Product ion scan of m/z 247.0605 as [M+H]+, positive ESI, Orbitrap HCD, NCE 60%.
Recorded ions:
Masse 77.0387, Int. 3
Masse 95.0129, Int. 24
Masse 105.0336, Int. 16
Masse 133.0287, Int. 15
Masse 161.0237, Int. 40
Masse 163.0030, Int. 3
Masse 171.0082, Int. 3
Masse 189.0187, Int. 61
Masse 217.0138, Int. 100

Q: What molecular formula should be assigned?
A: C13H10O5
Q: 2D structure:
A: COc1c2ccoc2c(OC)c2oc(=O)ccc12
Q: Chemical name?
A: Isopimpinellin
